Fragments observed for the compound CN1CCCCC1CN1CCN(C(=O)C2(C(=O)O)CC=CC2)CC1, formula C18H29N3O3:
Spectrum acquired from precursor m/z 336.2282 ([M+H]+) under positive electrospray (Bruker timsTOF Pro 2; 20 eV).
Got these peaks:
112.113	42
198.197	100
292.239	95
336.229	7
CCS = 171.8
